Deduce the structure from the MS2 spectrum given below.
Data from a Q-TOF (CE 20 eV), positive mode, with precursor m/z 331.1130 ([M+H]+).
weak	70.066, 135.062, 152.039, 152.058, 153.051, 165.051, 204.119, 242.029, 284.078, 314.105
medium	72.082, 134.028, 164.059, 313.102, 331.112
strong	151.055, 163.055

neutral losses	H2O (water) to 313.102
formula	C14H19FN2O4S
smiles	O=C(O)C(CNS(=O)(=O)N1CCCC1)Cc1cccc(F)c1
